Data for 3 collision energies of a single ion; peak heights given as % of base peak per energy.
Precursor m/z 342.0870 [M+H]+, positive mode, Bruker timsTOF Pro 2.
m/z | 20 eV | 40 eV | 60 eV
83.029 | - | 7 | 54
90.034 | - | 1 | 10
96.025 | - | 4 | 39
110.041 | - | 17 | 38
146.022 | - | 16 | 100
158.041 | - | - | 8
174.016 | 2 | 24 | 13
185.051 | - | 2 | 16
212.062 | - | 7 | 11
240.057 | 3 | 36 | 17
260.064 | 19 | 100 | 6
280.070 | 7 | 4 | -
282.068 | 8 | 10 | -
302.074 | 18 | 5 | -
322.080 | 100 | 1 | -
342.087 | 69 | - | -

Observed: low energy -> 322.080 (C15H11F3N3O2+) base peak; high energy -> 146.022 (C6H3F3N+) base peak.
{"fragments": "322.080 C15H11F3N3O2+; 302.074 C15H10F2N3O2+; 240.057 C13H7FN3O+; 212.062 C12H7FN3+; 185.051 C11H6FN2+; 174.016 C7H3F3NO+; 146.022 C6H3F3N+; 110.041 C6H5FN+", "formula": "C15H11F4N3O2", "smiles": "CC(=O)Nc1ccc(F)c(NC(=O)c2cccnc2C(F)(F)F)c1"}
